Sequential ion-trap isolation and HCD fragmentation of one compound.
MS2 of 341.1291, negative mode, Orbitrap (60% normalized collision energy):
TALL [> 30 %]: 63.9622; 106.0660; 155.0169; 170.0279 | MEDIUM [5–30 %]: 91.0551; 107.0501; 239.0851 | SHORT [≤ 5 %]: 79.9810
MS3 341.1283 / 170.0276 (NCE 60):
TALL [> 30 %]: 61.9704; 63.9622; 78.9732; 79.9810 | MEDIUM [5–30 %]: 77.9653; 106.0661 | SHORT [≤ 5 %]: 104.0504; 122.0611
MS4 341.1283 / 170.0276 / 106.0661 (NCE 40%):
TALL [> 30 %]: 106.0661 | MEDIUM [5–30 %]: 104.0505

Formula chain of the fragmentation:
C14H21N4O4S-, minus C7H13N3O2 gives C7H8NO2S-
ADDUCT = [M-H]-
FORMULA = C14H22N4O4S
SMILES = COC(=O)C(CCCN=C(N)N)NS(=O)(=O)c1ccc(C)cc1
NAME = Tame
